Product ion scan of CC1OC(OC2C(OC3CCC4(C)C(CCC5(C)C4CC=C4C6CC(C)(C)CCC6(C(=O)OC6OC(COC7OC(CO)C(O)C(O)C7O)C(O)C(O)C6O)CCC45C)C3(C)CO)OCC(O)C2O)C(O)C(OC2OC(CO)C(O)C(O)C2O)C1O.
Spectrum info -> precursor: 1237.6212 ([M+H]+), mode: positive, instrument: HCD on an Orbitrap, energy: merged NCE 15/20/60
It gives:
Tall (> 30 %) at m/z 309.118 [C12H21O9+],273.097 [C12H17O7+],455.352,279.108 [C11H19O8+],129.054 [C6H9O3+],85.028 [C4H5O2+],437.341,147.065 [C6H11O4+].
Medium (5–30 %) at m/z 295.103 [C11H19O9+],145.049 [C6H9O4+],325.113 [C12H21O10+],111.044,163.060 [C6H11O5+],83.049,255.086,97.028 [C5H5O2+].
